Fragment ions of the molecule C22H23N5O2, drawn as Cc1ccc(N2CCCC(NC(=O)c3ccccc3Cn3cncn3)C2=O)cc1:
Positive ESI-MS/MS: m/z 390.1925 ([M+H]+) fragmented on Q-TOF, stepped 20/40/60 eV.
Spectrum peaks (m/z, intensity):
91.055 5 C7H7+
116.050 2 C8H6N+
118.066 5 C8H8N+
120.081 4 C8H10N+
132.045 5 C8H6NO+
158.097 4 C11H12N+
159.056 14 C9H7N2O+
160.113 100 C11H14N+
186.068 70 C10H8N3O+
188.108 4 C12H14NO+
321.161 95 C20H21N2O2+
390.193 38 C22H24N5O2+
CCS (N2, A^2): 187.0
